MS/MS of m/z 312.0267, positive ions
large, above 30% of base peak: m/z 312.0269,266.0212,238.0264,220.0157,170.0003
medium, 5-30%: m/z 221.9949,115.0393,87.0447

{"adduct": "[M+H]+", "candidate_formulas": "C12H10FN3O2S2 (-1.4 ppm), C9H8F3N3O4S (+2.1 ppm), C20H6FNS (-3.5 ppm), C10HF4N7O (+5.0 ppm), C7H12ClF2NO8 (-8.1 ppm); 77 CHNOPSFCl formulas within 10 ppm", "formula": "C9H8F3N3O4S", "fragments": "266.0212 C8H7F3N3O2S+; 115.0393 C5H7O3+; 87.0447 C4H7O2+", "neutral_losses": "CH2O2 (formic acid (or H2O + CO)) to 266.0212", "groups": "carboxylic acid, amide, trifluoromethyl", "smiles": "O=C(O)C1CCC(C(=O)Nc2nnc(C(F)(F)F)s2)O1", "instrument": "Bruker timsTOF Pro 2", "collision_energy": "20 eV", "ccs": "157.1"}
